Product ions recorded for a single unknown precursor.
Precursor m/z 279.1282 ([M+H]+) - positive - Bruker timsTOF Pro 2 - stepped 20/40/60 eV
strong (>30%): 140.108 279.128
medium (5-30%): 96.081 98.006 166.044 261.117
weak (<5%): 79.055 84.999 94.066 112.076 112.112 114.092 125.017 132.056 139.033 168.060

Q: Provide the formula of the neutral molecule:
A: C13H18N4OS
Q: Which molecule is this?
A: 3-methyl-5-[(2-{8-oxa-3-azabicyclo[3.2.1]octan-3-yl}ethyl)amino]-1,2-thiazole-4-carbonitrile
Q: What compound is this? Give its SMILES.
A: Cc1nsc(NCCN2CC3CCC(C2)O3)c1C#N
